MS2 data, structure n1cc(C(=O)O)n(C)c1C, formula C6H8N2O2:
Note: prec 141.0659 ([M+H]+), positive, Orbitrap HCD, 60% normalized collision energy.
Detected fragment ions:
41.0259  9
42.0337  11
54.0336  20
55.0414  4
56.0492  100
70.0648  4
81.0444  9 C4H5N2+
82.0284  4
82.0522  4 C4H6N2+
97.0757  43 C5H9N2+
127.0499  7 C5H7N2O2+
141.0656  5 C6H9N2O2+
